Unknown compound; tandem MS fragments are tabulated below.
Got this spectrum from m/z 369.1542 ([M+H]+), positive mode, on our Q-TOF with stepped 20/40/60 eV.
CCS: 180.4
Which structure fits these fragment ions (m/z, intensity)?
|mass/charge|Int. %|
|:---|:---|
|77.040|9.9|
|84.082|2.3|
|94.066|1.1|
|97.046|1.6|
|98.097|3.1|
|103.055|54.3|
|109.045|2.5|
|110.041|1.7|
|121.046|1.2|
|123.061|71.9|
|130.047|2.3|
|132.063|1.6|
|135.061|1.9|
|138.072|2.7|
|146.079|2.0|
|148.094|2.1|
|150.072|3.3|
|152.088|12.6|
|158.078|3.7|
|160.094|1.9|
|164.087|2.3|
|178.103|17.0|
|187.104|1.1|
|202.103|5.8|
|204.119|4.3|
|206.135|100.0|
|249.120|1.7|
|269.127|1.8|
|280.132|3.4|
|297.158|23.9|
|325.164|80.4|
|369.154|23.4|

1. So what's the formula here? C17H19F3N4O2
2. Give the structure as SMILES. O=C(O)c1nnn(C2CCN(CCc3cccc(F)c3)CC2)c1C(F)F
